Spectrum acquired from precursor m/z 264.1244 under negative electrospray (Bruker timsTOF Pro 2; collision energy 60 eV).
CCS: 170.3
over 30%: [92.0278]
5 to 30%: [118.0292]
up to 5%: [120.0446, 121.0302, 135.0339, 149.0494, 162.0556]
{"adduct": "[M-H]-", "candidate_formulas": "C14H19NO4 (+1.0 ppm), C12H21F2NOS (+1.8 ppm), C8H20N5O3P (+4.9 ppm), C15H20FNS (+6.1 ppm), C12H16FN5O (-8.3 ppm); 12 CHNOPSFCl formulas within 10 ppm", "formula": "C14H19NO4", "smiles": "COc1ccc(C(=O)NC(CC(C)C)C(=O)O)cc1"}
